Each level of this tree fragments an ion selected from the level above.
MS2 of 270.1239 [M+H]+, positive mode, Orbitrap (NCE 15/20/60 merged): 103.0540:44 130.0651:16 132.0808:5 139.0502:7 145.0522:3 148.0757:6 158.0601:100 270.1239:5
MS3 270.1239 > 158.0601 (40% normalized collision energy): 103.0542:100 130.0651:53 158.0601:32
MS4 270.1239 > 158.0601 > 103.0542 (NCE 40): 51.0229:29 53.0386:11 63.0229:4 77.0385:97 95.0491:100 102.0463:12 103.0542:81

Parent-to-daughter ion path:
C15H16N3O2+ -(C5H8N2O)-> C10H8NO+ -(C2HNO)-> C8H7+
What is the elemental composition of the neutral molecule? C15H15N3O2. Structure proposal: Cc1ccc2[nH]c(C(=O)NCc3cc(C)on3)cc2c1.
